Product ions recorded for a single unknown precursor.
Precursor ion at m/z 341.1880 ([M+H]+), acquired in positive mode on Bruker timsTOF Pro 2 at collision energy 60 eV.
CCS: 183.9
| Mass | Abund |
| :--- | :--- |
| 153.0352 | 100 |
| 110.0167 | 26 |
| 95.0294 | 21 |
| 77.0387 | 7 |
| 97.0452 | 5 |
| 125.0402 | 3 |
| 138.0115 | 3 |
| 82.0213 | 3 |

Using [M+H]+, the arithmetic 341.1880 - 1.0073 gives 340.1807 Da for M.
Mass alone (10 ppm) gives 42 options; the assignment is C17H25FN2O4, error +2.6 ppm, RDBE 6.
Diagnostic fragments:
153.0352 C8H6FO2+, loss of C9H20N2O2
138.0115 C7H3FO2+, loss of C10H23N2O2
125.0402 C7H6FO+, loss of C10H20N2O3
110.0167 C6H3FO+, loss of C11H23N2O3
97.0452 C6H6F+, loss of C11H20N2O4
95.0294 C6H4F+, loss of C11H22N2O4
77.0387 C6H5+, loss of C11H21FN2O4; phenyl
Record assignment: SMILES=CCOCC(O)CN1CCN(C(=O)c2ccc(OC)cc2F)CC1; formula=C17H25FN2O4
Alternative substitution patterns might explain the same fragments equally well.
